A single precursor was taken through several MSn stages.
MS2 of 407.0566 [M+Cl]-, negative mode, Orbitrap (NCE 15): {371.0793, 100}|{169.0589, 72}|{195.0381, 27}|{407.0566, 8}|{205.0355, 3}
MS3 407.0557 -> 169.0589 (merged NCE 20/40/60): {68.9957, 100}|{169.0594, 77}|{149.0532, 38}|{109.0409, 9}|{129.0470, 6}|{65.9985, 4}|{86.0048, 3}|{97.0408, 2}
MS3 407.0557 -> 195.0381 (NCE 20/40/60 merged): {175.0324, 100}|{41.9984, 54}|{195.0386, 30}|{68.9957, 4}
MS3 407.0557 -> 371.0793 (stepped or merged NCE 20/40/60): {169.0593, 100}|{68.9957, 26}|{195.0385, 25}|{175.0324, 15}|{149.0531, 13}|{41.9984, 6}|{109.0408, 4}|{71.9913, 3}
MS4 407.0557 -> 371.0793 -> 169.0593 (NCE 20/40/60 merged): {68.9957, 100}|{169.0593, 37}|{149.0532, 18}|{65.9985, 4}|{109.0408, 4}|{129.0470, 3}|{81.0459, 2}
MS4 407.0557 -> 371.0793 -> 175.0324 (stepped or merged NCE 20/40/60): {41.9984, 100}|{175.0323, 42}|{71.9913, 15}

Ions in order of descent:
C15H15ClF3N4O2S- -(C10H7ClN2OS)-> C5H8F3N2O-
C15H15ClF3N4O2S- -(ClH)-> C15H14F3N4O2S- -(C10H6N2OS)-> C5H8F3N2O-
C15H15ClF3N4O2S- -(ClH)-> C15H14F3N4O2S- -(C9H9FN2S)-> C6H5F2N2O2-
formula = C15H15F3N4O2S
smiles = CC(NC(=O)Nc1csnc1-c1ccccc1)C(=O)NCC(F)(F)F
name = 2-{[(3-phenyl-1,2-thiazol-4-yl)carbamoyl]amino}-N-(2,2,2-trifluoroethyl)propanamide
